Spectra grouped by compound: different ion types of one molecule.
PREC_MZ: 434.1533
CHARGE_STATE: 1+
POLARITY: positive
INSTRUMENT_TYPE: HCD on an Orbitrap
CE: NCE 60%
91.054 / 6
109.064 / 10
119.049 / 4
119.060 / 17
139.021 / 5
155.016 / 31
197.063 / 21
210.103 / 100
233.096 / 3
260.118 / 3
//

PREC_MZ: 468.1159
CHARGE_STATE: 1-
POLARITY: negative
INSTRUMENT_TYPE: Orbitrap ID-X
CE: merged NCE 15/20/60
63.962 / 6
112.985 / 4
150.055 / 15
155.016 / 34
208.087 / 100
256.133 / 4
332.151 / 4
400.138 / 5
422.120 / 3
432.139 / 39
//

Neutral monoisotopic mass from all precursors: 433.1460 from 434.1533 as [M+H]+; 433.1465 from 468.1159 as [M+Cl]-.
{"formula": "C24H23N3O3S", "fragments": "from the [M+Cl]- precursor, 432.139 C24H22N3O3S-; 63.962 O2S-", "smiles": "Cc1ccc(S(=O)(=O)CCCC(=O)Nc2ccccc2-c2nc3ccccc3[nH]2)cc1"}
